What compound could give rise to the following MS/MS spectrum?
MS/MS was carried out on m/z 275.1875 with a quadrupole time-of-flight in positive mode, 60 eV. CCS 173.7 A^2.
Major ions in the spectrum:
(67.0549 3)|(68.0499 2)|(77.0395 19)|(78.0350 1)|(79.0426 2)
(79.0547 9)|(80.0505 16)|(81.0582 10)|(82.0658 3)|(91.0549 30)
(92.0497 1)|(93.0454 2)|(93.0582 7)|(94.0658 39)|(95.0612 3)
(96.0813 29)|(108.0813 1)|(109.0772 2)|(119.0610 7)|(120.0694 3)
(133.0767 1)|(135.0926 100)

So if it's [M+H]+, the molecule itself is 275.1875 - 1.0073 = 274.1802 Da.
9 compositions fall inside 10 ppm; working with C15H22N4O (+3.1 ppm; RDBE 7).
Given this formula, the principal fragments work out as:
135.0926 C8H11N2+, loss of C7H12N2O
96.0813 C6H10N+, loss of C9H13N3O
94.0658 C6H8N+, loss of C9H15N3O
93.0582 C6H7N+, loss of C9H16N3O
91.0549 C7H7+, loss of C8H16N4O
81.0582 C5H7N+, loss of C10H16N3O
80.0505 C5H6N+, loss of C10H17N3O
79.0547 C6H7+, loss of C9H16N4O
77.0395 C6H5+, loss of C9H18N4O
Observed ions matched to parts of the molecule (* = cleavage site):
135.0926 *Cc1cc(C2CC2)n(C)n1
96.0813 *C12CCC1CNC2
94.0658 *C12CCC1CNC2
Thus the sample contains rac-(1R,5R)-N-[(5-cyclopropyl-1-methyl-1H-pyrazol-3-yl)methyl]-3-azabicyclo[3.2.0]heptane-1-carboxamide (C15H22N4O), drawn as Cn1nc(CNC(=O)C23CCC2CNC3)cc1C1CC1.
